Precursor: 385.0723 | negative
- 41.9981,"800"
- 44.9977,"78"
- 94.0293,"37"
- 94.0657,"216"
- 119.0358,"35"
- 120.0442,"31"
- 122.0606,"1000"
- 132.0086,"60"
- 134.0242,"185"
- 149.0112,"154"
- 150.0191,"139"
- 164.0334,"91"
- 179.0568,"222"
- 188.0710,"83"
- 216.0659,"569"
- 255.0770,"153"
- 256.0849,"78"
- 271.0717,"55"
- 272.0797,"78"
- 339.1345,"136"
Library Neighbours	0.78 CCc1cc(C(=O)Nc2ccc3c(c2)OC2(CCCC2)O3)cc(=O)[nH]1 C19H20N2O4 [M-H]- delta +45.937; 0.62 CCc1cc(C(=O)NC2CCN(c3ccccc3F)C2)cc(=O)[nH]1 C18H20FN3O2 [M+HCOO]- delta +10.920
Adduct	[M-H]-
Neutral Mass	386.0797
Formula	C16H14N6O4S
Diagnostic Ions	41.9981 = cyanate
Rdbe	13
Smiles	Cn1ccnc1C1(CNC(=O)c2cc3cc[nH]c(=O)c3s2)NC(=O)NC1=O
Instrument	Orbitrap ID-X
Collision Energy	NCE 60
